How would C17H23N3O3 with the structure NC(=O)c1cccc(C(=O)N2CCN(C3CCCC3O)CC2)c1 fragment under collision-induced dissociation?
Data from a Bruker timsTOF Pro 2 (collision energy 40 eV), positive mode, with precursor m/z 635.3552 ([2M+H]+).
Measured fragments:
m/z: 318.1818 Int.: 100 = C17H24N3O3+, m/z: 300.1707 Int.: 10 = C17H22N3O2+
Collision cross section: 252.5
